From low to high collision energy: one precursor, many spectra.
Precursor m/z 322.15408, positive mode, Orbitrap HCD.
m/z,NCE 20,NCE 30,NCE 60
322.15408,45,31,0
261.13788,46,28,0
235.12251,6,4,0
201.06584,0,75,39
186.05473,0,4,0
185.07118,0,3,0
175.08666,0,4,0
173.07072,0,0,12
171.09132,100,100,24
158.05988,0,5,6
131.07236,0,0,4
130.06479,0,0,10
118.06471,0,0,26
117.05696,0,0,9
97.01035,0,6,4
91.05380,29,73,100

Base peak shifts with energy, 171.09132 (C11H11N2+) first, then 91.05380 (C7H7+) at the top of the ramp.
Fragmented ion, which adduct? [M+H]+. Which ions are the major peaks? 201.06584 C11H9N2O2+, 171.09132 C11H11N2+, 130.06479 C9H8N+, 118.06471 C8H8N+, 91.05380 C7H7+. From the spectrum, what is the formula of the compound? C19H19N3O2. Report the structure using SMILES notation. CC(NC(=O)OCc1ccccc1)c1ncc(-c2ccccc2)[nH]1.
